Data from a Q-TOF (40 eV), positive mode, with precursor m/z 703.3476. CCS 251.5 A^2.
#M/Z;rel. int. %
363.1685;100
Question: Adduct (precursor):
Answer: [2M+Na]+
Question: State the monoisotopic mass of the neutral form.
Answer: 340.1787
Question: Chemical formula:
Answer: C20H24N2O3
Question: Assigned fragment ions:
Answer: 363.1685 C20H24N2NaO3+
